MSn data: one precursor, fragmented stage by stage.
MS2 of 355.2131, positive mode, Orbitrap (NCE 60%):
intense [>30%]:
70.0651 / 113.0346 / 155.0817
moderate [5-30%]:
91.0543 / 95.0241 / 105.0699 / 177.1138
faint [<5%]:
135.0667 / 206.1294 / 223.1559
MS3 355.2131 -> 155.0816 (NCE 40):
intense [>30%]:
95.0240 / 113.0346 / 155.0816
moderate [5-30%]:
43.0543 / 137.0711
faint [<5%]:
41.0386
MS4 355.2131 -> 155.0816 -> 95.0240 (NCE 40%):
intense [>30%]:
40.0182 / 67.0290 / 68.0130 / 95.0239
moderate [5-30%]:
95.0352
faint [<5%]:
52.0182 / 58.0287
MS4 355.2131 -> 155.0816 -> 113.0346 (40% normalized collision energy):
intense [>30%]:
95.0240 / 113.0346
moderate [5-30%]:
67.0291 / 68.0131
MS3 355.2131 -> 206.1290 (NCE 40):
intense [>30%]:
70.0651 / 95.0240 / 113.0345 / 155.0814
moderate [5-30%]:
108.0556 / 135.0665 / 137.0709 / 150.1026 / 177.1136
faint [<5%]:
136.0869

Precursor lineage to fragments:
C20H27N4O2+ -(C13H16N2)-> C7H11N2O2+ -(C3H8O)-> C4H3N2O+
C20H27N4O2+ -(C13H16N2)-> C7H11N2O2+ -(C3H6)-> C4H5N2O2+
C20H27N4O2+ -(C9H11NO)-> C11H16N3O+
1. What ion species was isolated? [M+H]+
2. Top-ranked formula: C20H26N4O2
3. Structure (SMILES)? CC(C)n1cnc(C(=O)NC2CCN(C(=O)CCc3ccccc3)C2)c1
4. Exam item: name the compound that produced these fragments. N-[1-(3-phenylpropanoyl)pyrrolidin-3-yl]-1-(propan-2-yl)-1H-imidazole-4-carboxamide
